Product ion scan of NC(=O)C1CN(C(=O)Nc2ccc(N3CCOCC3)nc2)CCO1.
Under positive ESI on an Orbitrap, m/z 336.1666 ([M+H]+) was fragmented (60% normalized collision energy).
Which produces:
[86.060, 127] [C4H8NO+]
[135.055, 73] [C7H7N2O+]
[137.034, 95] [C6H5N2O2+]
[160.050, 54] [C8H6N3O+]
[162.066, 999] [C8H8N3O+]
[188.082, 41] [C10H10N3O+]
[206.092, 393] [C10H12N3O2+]
